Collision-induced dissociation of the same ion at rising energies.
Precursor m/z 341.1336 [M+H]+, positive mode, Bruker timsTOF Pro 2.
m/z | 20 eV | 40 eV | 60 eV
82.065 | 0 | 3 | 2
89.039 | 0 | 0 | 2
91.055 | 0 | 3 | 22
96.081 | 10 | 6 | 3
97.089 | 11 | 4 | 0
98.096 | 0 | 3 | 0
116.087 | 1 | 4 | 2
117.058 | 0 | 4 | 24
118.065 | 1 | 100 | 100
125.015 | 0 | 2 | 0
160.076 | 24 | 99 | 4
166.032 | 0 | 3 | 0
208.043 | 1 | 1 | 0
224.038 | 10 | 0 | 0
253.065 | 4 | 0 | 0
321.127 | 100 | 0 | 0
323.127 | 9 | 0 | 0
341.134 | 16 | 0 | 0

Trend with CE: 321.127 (C16H21N2O3S+) dominant early, 118.065 (C8H8N+) dominant late.
Q: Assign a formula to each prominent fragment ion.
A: 321.127 C16H21N2O3S+, 118.065 C8H8N+, 117.058 C8H7N+, 97.089 C6H11N+, 96.081 C6H10N+, 91.055 C7H7+
Q: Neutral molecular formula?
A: C16H21FN2O3S
Q: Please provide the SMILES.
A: CC(=O)N1CCc2ccc(S(=O)(=O)N3CCCC(C)(F)C3)cc21
Q: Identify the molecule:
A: 1-{6-[(3-fluoro-3-methylpiperidin-1-yl)sulfonyl]-2,3-dihydro-1H-indol-1-yl}ethan-1-one
